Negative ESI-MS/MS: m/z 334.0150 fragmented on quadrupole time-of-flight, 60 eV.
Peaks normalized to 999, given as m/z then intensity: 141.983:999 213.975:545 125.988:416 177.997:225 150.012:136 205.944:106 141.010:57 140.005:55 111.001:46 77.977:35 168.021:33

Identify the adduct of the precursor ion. [M-H]-. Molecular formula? C12H14ClNO6S. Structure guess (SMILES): COc1cc(Cl)ccc1S(=O)(=O)N1CCOCC1C(=O)O.
